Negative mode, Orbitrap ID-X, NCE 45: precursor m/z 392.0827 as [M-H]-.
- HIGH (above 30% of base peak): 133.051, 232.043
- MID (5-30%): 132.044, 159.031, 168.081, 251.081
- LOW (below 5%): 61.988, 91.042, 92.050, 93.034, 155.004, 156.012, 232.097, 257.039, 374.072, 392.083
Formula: C19H15N5O3S
Smiles: O=C(Nc1nc2ccncc2[nH]1)c1ccc(NS(=O)(=O)c2ccccc2)cc1
